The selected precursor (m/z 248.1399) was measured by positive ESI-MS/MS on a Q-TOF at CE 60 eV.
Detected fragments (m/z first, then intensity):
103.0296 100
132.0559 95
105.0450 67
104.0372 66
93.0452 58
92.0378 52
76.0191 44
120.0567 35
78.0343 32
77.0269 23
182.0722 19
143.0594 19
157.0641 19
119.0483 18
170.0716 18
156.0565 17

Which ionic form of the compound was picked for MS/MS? [M+H]+
Chemical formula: C13H17N3O2
Annotation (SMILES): N#Cc1ccc(NCC(CO)C2CCOC2)cn1
